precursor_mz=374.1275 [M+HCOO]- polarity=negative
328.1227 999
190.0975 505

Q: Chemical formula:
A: C18H20ClN3O
Q: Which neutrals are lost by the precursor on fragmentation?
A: CH2O2 (formic acid from the adduct) to 328.1227
Q: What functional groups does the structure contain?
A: amide; benzene ring; pyrazole; aryl chloride
Q: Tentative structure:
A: c1(Cl)ccc(C2CC2NC(=O)c2cn(C)nc2C2CCC2)cc1
Q: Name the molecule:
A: N-[(1R,2S)-2-(4-chlorophenyl)cyclopropyl]-3-cyclobutyl-1-methyl-1H-pyrazole-4-carboxamide
Q: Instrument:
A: Bruker timsTOF Pro 2
Q: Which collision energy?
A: 20 eV
Q: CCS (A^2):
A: 199.6
